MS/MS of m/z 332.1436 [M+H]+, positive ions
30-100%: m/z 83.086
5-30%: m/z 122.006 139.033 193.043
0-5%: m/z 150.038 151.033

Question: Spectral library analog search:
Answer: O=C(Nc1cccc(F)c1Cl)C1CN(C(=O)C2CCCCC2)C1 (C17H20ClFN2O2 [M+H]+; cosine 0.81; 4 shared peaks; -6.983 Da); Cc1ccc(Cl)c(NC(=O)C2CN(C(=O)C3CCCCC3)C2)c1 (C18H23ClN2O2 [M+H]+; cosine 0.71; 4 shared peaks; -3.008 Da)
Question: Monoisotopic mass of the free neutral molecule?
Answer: 331.1354
Question: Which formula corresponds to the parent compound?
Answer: C17H21N3O2S
Question: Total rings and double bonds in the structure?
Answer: 9
Question: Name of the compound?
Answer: 5-(1-cyclohexanecarbonylazetidin-3-yl)-3-(4-methylthiophen-3-yl)-1,2,4-oxadiazole
Question: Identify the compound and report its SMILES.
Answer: Cc1cscc1-c1noc(C2CN(C(=O)C3CCCCC3)C2)n1
Question: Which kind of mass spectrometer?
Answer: Bruker timsTOF Pro 2
Question: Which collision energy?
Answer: 40 eV
Question: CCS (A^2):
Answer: 188.4
